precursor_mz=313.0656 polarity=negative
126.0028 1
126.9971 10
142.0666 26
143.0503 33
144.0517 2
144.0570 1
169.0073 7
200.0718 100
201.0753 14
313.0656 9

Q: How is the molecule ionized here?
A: [M-H]-
Q: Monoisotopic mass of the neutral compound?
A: 314.0725
Q: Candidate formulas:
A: C16H14N2O3S (+1.2 ppm), C15H16ClFO4 (+2.4 ppm), C8H18N4O5S2 (+3.2 ppm), C13H13ClF2N4O (-5.5 ppm), C9H11FN8O2S (+6.1 ppm); 67 CHNOPSFCl formulas within 10 ppm
Q: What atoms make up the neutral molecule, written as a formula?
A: C16H14N2O3S
Q: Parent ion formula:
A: C16H13N2O3S-
Q: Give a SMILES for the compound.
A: O=C(COc1ccc2ccccc2c1)NCc1csc(=O)[nH]1
Q: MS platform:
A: Bruker timsTOF Pro 2
Q: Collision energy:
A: 20 eV
Q: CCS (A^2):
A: 172.7
